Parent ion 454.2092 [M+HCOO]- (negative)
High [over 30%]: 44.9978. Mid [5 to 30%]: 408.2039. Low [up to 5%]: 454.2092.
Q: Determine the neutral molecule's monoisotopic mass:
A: 409.2114
Q: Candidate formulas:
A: C20H29F2N5S (-0.4 ppm), C22H27N5O3 (-1.0 ppm), C22H30ClF2N3 (+3.3 ppm), C19H34ClF2N3S (-4.9 ppm), C20H32N3O4P (-5.0 ppm); 34 CHNOPSFCl formulas within 5 ppm
Q: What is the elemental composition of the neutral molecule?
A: C22H27N5O3
Q: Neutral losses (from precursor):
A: CH2O2 (formic acid from the adduct) to 408.2039
Q: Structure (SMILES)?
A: Cc1noc(-c2ccc(N3CCCC(C(=O)NC(C)CCc4ccco4)C3)nc2)n1
Q: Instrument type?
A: Orbitrap ID-X
Q: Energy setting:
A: 15% (normalized)
